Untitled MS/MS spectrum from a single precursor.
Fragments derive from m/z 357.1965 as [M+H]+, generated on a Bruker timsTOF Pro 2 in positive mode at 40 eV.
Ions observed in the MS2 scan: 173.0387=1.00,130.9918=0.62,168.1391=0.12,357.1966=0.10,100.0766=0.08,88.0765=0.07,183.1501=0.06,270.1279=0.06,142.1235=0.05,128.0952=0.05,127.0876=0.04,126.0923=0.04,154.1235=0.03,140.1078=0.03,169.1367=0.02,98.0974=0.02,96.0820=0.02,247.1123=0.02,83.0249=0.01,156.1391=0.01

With [M+H]+ as the ion type, we get M = 357.1965 - 1.0073 = 356.1892.
formula_candidates=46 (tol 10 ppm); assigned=C16H28N4O3S; error=+2.8 ppm; rdbe=5
Consistent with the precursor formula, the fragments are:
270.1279 C12H20N3O2S+, loss of morpholine (C4H9NO)
183.1501 C10H19N2O+, loss of C6H10N2O2S
168.1391 C10H18NO+, loss of C6H11N3O2S
142.1235 C8H16NO+, loss of C8H13N3O2S
130.9918 C3H3N2O2S+, loss of C13H26N2O
128.0952 C6H12N2O+, loss of C10H17N2O2S
127.0876 C6H11N2O+, loss of C10H18N2O2S
100.0766 C5H10NO+, loss of C11H19N3O2S; methylene-morpholinium
88.0765 C4H10NO+, loss of C12H19N3O2S
These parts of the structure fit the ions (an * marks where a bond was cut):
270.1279 *C1CN(S(=O)(=O)c2cnn(C(C)C)c2)CC1CC
183.1501 *N1CC(CC)C(N2CCOCC2)C1
168.1391 *CC(CC)C(C*)N1CCOCC1
142.1235 *C(CC)C(*)N1CCOCC1
With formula C16H28N4O3S, the structure that explains the spectrum is CCC1CN(S(=O)(=O)c2cnn(C(C)C)c2)CC1N1CCOCC1.
